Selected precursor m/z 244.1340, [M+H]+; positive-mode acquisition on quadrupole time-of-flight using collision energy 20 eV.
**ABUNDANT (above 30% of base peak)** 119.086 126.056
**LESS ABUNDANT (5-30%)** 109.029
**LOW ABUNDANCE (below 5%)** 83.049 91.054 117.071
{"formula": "C15H17NO2", "smiles": "c1coc(C)c1C(=O)NC(C)c1ccccc1C", "name": "2-methyl-N-[1-(2-methylphenyl)ethyl]furan-3-carboxamide"}
